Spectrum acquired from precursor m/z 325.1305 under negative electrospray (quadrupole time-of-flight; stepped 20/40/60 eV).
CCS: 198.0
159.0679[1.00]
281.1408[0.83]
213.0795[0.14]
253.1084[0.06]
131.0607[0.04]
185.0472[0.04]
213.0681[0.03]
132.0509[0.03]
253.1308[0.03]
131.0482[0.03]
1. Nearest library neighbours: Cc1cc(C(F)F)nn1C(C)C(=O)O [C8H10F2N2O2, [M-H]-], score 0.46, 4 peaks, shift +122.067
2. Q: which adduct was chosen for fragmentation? [M-H]-
3. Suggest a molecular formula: C17H18N4O3
4. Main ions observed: 281.1408 C16H17N4O-, 253.1084 C14H13N4O-, 213.0795 C11H9N4O-, 185.0472 C9H5N4O-, 159.0679 C8H7N4-
5. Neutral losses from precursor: CO2 (carbon dioxide) to 281.1408
6. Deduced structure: O=C(O)C1(C(=O)Nc2cccc(-c3nnc[nH]3)c2)CC2(CCC2)C1
